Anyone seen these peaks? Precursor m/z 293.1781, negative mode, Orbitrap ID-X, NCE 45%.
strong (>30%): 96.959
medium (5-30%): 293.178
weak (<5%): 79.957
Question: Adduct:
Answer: [M-H]-
Question: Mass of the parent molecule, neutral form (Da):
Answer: 294.1865
Question: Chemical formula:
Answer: C14H30O4S
Question: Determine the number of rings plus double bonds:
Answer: 0
Question: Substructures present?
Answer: sulfate ester, long alkyl chain
Question: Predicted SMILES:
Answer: C(C)CCCCCCCCCCCCOS(=O)(=O)O
Question: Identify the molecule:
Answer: myristyl sulfate
